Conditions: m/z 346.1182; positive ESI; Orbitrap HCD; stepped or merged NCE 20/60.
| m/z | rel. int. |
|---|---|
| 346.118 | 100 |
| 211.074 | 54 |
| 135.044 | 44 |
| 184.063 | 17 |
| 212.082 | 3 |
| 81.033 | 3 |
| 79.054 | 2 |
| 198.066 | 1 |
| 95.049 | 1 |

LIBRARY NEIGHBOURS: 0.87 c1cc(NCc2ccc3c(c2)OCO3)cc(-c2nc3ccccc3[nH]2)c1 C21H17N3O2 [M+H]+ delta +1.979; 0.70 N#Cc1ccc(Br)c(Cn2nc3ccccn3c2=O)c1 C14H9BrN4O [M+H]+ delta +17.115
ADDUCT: [M+H]+
CANDIDATE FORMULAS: C18H17F2N3S (-0.6 ppm), C20H15N3O3 (-1.2 ppm), C10H21FN3O7P (+2.3 ppm), C14H26Cl2FNOS (+3.8 ppm), C11H24ClN3O5S (-4.6 ppm); 40 CHNOPSFCl formulas within 5 ppm
FORMULA: C20H15N3O3
DIAGNOSTIC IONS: 135.044 = methylenedioxybenzyl or methoxybenzoyl
SMILES: c1cnc2nc(-c3ccc(NCc4ccc5c(c4)OCO5)cc3)oc2c1
NAME: N-(1,3-benzodioxol-5-ylmethyl)-4-([1,3]oxazolo[4,5-b]pyridin-2-yl)aniline
